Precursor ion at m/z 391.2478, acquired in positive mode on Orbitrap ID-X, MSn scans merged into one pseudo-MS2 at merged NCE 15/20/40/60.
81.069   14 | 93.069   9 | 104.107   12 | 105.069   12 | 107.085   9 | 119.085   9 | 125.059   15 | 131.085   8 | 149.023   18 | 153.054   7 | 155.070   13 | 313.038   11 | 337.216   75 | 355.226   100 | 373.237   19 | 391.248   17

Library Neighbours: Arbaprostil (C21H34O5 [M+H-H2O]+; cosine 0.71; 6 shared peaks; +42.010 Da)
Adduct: [M+H]+
Neutral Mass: 390.2406
Formula: C23H34O5
Fragments: 373.237 C23H33O4+, 355.226 C23H31O3+, 337.216 C23H29O2+, 155.070 C8H11O3+, 149.023 C8H5O3+, 125.059 C7H9O2+, 105.069 C8H9+, 81.069 C6H9+
Neutral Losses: H2O (water) to 373.237, H4O2 (two waters) to 355.226
Np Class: Terpenoids / Steroids / Cardenolides
Name: Periplogenin
Smiles: CC12CCC(O)CC1(O)CCC1C2CCC2(C)C(C3=CC(=O)OC3)CCC12O
Main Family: Apocynaceae
